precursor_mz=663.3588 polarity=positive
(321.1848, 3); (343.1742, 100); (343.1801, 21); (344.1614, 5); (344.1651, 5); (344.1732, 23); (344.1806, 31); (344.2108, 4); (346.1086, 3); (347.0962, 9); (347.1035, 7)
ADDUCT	[2M+Na]+
FORMULA	C16H24N4O3
FRAGMENTS	343.1742 C16H24N4NaO3+
INSTRUMENT	Bruker timsTOF Pro 2
COLLISION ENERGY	40 eV
CCS	252.6
